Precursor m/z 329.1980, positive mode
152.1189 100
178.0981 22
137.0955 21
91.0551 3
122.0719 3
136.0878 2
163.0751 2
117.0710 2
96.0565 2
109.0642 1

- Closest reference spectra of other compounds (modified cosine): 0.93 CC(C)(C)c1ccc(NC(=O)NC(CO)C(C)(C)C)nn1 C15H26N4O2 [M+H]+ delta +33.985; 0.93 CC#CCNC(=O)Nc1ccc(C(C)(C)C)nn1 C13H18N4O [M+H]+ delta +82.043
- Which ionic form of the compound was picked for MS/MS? [M+H]+
- Assigned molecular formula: C18H24N4O2
- Fragmentation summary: 178.0981 C9H12N3O+, 152.1189 C8H14N3+, 137.0955 C9H13O+
- Suggested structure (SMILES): c1ccccc1CC(CO)NC(=O)Nc1ccc(C(C)(C)C)nn1
- Which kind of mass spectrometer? Bruker timsTOF Pro 2
- Energy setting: 40 eV
- Collision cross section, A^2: 186.0
